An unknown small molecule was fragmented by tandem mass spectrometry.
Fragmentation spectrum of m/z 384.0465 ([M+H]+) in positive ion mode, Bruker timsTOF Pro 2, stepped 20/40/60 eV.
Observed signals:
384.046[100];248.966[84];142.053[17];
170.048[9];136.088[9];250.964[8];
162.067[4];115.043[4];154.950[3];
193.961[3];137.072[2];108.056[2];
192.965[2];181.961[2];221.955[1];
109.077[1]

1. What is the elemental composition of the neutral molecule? C17H14BrN5O
2. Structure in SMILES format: O=C(Nc1cnc(C2CC2)nc1)c1cnn(-c2cccc(Br)c2)c1
